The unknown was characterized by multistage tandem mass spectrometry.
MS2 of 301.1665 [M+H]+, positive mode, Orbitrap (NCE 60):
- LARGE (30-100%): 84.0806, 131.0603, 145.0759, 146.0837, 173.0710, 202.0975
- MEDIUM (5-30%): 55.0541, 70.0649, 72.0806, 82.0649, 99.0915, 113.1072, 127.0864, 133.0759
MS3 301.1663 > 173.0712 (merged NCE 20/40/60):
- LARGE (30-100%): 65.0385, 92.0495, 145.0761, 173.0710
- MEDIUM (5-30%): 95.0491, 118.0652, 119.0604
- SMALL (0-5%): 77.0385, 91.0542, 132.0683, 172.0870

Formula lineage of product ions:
C16H21N4O2+ -(C6H12N2O)-> C10H9N2O+
1. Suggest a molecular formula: C16H20N4O2
2. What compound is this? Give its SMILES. Cc1nc2ccccc2n1CC(=O)N1CC(=O)NCC1(C)C
